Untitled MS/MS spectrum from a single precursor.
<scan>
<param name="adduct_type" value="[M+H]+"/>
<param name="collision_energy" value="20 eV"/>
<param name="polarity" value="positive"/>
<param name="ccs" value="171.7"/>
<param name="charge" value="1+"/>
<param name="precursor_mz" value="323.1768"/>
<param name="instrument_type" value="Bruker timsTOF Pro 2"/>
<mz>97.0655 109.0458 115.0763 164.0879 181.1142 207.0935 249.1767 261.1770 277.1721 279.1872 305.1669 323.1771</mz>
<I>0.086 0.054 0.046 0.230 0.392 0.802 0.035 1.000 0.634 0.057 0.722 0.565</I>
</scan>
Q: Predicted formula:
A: C17H23FN2O3
Q: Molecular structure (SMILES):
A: CCC(CC)(C(=O)O)C(=O)N1CC(N)C(c2ccccc2F)C1
